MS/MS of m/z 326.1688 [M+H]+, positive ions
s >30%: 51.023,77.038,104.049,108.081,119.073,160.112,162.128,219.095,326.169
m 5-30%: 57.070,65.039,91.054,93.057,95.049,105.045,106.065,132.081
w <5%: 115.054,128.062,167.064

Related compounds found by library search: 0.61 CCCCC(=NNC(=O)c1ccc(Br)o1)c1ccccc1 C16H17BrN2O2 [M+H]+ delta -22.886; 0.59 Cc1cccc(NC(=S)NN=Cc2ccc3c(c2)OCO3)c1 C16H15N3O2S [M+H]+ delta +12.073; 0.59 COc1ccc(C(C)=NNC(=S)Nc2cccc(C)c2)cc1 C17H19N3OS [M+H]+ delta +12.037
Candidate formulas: C13H22F3N3O3 (+0.6 ppm), C19H23N3S (+0.8 ppm), C11H19N9O3 (+1.3 ppm), C16H21F2N3O2 (+4.1 ppm); 14 CHNOPSFCl formulas within 5 ppm
Predicted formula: C19H23N3S
Ring/double-bond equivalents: 10
Proposed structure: CCCCC(=NNC(=S)Nc1cccc(C)c1)c1ccccc1
MS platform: Orbitrap ID-X, MSn scans merged into one pseudo-MS2
Which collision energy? merged NCE 20/30/40/60
